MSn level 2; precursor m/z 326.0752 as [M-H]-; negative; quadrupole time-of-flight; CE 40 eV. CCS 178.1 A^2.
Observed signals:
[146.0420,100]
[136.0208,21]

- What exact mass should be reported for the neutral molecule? 327.0819
- Which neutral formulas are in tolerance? C13H23Cl2NO2S (-0.5 ppm), C9H13ClF3N7O (+0.8 ppm), C17H11F2N3O2 (+1.7 ppm), C11H13F4N3O4 (-5.3 ppm), C16H19Cl2NO2 (+9.8 ppm); 70 CHNOPSFCl formulas within 10 ppm
- Identify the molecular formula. C17H11F2N3O2
- MS2 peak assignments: 136.0208 C7H3FNO-
- Give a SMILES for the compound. NC(=O)c1cc(NC(=O)c2cc(F)cc3cccnc23)ccc1F
